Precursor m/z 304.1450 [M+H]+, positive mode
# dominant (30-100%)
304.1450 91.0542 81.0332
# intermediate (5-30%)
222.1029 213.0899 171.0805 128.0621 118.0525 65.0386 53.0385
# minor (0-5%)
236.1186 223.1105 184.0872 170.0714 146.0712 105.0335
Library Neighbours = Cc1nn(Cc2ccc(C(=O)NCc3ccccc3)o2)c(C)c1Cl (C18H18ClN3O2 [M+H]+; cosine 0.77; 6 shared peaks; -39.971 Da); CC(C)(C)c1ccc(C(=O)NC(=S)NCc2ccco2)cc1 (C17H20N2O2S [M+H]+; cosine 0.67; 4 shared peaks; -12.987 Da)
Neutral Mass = 303.1372
Formula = C19H17N3O
Class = Benzimidazoles
Smiles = c1ccc(Cn2c(NCc3ccco3)nc3ccccc32)cc1
Instrument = Orbitrap ID-X, MSn scans merged into one pseudo-MS2
Collision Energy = merged NCE 20/30/40/60
